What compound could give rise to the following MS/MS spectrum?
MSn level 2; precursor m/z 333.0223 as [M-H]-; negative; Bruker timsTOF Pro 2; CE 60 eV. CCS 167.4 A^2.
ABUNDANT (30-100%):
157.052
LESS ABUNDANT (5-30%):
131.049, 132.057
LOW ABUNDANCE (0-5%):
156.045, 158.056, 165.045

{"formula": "C14H11ClN4O2S", "name": "2-chloro-N-[4-(1H-pyrazol-1-yl)pyridin-3-yl]benzene-1-sulfonamide", "smiles": "O=S(=O)(Nc1cnccc1-n1cccn1)c1ccccc1Cl"}
